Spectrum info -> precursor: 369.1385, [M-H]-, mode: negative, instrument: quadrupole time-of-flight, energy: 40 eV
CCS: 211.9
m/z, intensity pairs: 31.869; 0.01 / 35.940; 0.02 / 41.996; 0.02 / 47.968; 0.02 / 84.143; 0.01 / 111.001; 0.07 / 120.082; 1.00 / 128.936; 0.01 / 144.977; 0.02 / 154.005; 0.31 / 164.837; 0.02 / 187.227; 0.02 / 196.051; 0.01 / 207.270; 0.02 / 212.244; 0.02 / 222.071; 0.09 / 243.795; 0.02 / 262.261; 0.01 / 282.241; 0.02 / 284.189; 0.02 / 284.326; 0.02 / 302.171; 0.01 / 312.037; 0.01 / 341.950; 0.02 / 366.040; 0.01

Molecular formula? C21H23ClN2O2
What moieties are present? amide; benzene ring; piperidine; aryl chloride
2D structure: CCc1ccc(NC(=O)C2CCN(C(=O)c3ccc(Cl)cc3)CC2)cc1
